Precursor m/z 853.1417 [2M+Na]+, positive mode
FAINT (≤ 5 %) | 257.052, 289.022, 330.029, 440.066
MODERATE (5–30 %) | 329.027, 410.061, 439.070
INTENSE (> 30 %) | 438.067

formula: C18H17N5O3S2
rdbe: 13
instrument: Bruker timsTOF Pro 2
collision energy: stepped 20/40/60 eV
ccs: 269.9
